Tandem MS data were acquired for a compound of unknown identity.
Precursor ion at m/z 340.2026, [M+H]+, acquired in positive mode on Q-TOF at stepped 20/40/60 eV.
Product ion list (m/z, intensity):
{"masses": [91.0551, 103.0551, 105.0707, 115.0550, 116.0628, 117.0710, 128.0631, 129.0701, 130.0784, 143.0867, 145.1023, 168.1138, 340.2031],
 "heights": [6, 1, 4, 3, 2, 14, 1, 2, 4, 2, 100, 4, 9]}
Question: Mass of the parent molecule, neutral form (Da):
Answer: 339.1947
Question: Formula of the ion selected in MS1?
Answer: C20H26N3O2+
Question: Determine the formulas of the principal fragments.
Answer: 168.1138 C8H14N3O+; 145.1023 C11H13+; 130.0784 C10H10+; 117.0710 C9H9+; 105.0707 C8H9+; 91.0551 C7H7+
Question: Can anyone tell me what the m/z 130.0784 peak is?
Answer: C10H10+
Question: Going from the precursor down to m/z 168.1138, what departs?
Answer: C12H12O
Question: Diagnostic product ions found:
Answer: 91.0551 = benzyl/tropylium
Question: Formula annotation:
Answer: C20H25N3O2
Question: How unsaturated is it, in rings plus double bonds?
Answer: 10
Question: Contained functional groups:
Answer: amide; benzene ring; piperidine
Question: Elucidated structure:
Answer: Cc1noc(C2CCN(C(=O)C3(C)CCCc4ccccc43)CC2)n1
